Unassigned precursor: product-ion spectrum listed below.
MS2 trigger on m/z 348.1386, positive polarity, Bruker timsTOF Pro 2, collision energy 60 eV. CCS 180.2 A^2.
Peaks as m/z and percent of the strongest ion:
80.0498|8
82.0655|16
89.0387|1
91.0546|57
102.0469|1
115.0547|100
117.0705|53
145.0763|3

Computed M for [M+H]+: 348.1386 - 1.0073 = 347.1313
Elemental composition C17H21N3O3S (+2.8 ppm, RDBE 9), picked from 72 formulas within 10 ppm.
Fragment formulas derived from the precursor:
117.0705 C9H9+, loss of C8H13N3O3S
115.0547 C9H7+, loss of C8H15N3O3S
91.0546 C7H7+, loss of C10H15N3O3S; benzyl/tropylium
82.0655 C5H8N+, loss of C12H14N2O3S
80.0498 C5H6N+, loss of C12H16N2O3S
This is 1-(2,3-dihydro-1H-indene-5-sulfonyl)-4-(3-methyl-1,2,4-oxadiazol-5-yl)piperidine (C17H21N3O3S): Cc1noc(C2CCN(S(=O)(=O)c3ccc4c(c3)CCC4)CC2)n1
